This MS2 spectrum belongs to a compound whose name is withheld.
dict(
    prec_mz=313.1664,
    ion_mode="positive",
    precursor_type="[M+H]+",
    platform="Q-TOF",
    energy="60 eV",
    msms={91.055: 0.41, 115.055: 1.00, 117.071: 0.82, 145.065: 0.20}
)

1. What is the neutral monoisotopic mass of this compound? 312.1586
2. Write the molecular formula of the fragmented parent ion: C17H21N4O2+
3. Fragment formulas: 145.065 C10H9O+, 117.071 C9H9+, 115.055 C9H7+, 91.055 C7H7+
4. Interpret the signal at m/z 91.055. C7H7+
5. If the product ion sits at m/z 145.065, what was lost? C7H12N4O
6. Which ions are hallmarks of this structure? 91.055 = benzyl/tropylium
7. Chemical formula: C17H20N4O2
8. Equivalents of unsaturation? 10
9. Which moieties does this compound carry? amide; benzene ring; morpholine
10. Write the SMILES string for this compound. C1Cc2cccc(C(=O)N3CCOC(c4nncn4C)C3)c2C1
